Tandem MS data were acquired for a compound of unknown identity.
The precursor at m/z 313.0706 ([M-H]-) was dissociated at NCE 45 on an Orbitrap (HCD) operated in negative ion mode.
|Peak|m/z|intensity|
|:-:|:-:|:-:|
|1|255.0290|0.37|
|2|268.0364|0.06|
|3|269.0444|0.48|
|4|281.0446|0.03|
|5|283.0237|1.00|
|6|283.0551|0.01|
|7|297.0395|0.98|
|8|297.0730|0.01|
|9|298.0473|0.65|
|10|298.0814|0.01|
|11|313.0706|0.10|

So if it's [M-H]-, the molecule itself is 313.0706 + 1.0073 = 314.0779 Da.
Note: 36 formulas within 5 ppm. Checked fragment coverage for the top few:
C15H16F2O3S -3.0 ppm, 99%
C9H15F5O6 -3.2 ppm, 99%
C17H14O6 -3.7 ppm, 99%
C13H10F4N4O -3.8 ppm, 99%
Parsimony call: C17H14O6 (-3.7 ppm, RDBE 11) beats C9H15F5O6, which covers the fragments equally but needs more heteroatom kinds.
Explaining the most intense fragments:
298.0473 C16H10O6-, loss of a methyl radical (CH3)
297.0395 C16H9O6-, loss of CH4
283.0237 C15H7O6-, loss of C2H6
269.0444 C15H9O5-, loss of C2H4O
255.0290 C14H7O5-, loss of C3H6O
Proposed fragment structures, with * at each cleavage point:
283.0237 *Oc1cc(O)c2c(=O)cc(-c3ccc(O)c(O*)c3)oc2c1
Origin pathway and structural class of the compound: Shikimates and Phenylpropanoids > Flavonoids
Organism(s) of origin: Lethedon tannensis, Artemisia gmelinii, Vernonanthura nudiflora, among others
Best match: Velutin (C17H14O6), SMILES COc1cc(O)c2c(=O)cc(-c3ccc(O)c(OC)c3)oc2c1
